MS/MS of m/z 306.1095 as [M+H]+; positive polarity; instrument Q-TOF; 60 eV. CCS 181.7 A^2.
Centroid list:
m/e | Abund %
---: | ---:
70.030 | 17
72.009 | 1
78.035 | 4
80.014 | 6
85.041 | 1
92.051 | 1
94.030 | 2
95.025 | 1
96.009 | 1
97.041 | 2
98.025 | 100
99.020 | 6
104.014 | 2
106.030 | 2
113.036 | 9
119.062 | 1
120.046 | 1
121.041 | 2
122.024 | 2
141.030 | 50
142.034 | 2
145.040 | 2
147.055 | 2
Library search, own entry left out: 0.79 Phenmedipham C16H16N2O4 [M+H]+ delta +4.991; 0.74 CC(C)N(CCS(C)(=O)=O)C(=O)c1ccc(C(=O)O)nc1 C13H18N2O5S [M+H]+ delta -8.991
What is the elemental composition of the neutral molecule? C14H15N3O5
Composition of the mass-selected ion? C14H16N3O5+
Candidate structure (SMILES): CC(C)N1C(=O)CC(NC(=O)c2ccc(C(=O)O)nc2)C1=O
Identify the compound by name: 5-{[2,5-dioxo-1-(propan-2-yl)pyrrolidin-3-yl]carbamoyl}pyridine-2-carboxylic acid
